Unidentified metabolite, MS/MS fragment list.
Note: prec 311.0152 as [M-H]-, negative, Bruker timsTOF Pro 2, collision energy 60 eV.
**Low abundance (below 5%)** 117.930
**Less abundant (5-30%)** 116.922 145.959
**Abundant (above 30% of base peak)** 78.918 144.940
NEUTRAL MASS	312.0222
FORMULA	C11H13BrN4O2
SMILES	CCc1cnc(NC(=O)c2c(Br)cnn2CC)o1
